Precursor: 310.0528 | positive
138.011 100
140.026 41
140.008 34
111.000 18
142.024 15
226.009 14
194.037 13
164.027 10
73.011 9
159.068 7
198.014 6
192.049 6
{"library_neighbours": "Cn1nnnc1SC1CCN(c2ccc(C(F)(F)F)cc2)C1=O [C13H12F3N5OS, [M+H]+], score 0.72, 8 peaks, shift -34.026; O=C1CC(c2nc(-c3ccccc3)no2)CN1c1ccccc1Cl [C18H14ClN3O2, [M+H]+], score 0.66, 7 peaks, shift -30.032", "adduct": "[M+H]+", "neutral_mass": "309.0451", "candidate_formulas": "C12H12ClN5OS (+1.3 ppm), C9H15F4NO2S2 (-8.1 ppm), C14H10ClF2N3O (-8.2 ppm); 67 CHNOPSFCl formulas within 10 ppm", "formula": "C12H12ClN5OS", "smiles": "Cn1nnnc1SC1CCN(c2ccccc2Cl)C1=O", "instrument": "Bruker timsTOF Pro 2", "collision_energy": "40 eV", "ccs": "163.5"}
